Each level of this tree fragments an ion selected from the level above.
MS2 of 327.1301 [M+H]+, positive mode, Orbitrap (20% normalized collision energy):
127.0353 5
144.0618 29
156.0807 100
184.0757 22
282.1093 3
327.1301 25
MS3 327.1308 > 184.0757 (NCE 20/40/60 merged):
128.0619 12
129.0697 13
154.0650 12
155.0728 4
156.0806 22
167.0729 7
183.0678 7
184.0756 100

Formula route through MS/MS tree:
C19H17F2N2O+ -(C7H7F2N)-> C12H10NO+
1. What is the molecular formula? C19H16F2N2O
2. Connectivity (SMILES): O=C(Cc1cccn1-c1ccccc1)NCc1cc(F)ccc1F
3. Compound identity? N-[(2,5-DIFLUOROPHENYL)METHYL]-2-(1-PHENYL-1H-PYRROL-2-YL)ACETAMIDE
